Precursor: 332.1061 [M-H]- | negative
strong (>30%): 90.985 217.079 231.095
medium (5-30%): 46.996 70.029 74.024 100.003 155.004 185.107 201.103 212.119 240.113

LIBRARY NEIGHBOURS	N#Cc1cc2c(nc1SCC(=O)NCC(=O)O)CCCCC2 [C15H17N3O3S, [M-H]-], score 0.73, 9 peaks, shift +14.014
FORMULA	C16H19N3O3S
SMILES	CCC1CCc2nc(SCC(=O)NCC(=O)O)c(C#N)cc2C1
INSTRUMENT	Orbitrap ID-X
COLLISION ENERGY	60% (normalized)
